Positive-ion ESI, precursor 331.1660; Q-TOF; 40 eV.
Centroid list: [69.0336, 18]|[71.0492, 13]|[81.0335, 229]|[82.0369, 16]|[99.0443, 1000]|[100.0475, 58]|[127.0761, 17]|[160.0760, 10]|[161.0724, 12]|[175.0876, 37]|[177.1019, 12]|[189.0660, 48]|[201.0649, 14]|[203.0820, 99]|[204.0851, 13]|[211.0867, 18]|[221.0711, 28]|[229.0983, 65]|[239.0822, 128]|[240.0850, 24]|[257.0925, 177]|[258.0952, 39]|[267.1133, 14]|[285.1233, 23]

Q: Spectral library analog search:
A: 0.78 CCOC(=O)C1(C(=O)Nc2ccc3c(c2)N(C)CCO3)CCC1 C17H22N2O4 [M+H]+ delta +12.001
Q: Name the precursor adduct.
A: [M+H]+
Q: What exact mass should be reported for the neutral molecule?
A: 330.1580
Q: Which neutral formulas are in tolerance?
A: C18H22N2O4 (+2.3 ppm), C12H24F2N2O6 (-4.6 ppm), C12H23N6O3P (+5.4 ppm), C14H28ClFO5 (-6.7 ppm); 48 CHNOPSFCl formulas within 10 ppm
Q: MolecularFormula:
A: C18H22N2O4
Q: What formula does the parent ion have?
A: C18H23N2O4+
Q: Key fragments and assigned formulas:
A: 257.0925 C14H13N2O3+; 239.0822 C14H11N2O2+; 229.0983 C13H13N2O2+; 203.0820 C11H11N2O2+; 189.0660 C10H9N2O2+; 175.0876 C10H11N2O+; 99.0443 C5H7O2+; 81.0335 C5H5O+
Q: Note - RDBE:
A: 9
Q: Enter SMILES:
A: CCOC(=O)C1(C(=O)Nc2cccc(N3CCCC3=O)c2)CCC1
Q: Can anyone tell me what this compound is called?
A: ethyl 1-{[3-(2-oxopyrrolidin-1-yl)phenyl]carbamoyl}cyclobutane-1-carboxylate
